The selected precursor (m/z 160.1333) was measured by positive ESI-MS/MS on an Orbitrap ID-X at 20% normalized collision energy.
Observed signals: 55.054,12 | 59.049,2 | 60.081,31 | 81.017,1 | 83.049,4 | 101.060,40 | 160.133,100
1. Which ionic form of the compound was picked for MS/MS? [M]+
2. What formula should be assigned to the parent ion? C8H18NO2+
3. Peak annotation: 101.060 C5H9O2+; 83.049 C5H7O+; 60.081 C3H10N+; 55.054 C4H7+
4. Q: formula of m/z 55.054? C4H7+
5. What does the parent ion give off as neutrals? C3H9N (trimethylamine) to 101.060
6. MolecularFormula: C8H18NO2+
7. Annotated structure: C[N+](C)(C)CCCCC(=O)O
8. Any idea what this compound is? delta-Valerobetaine
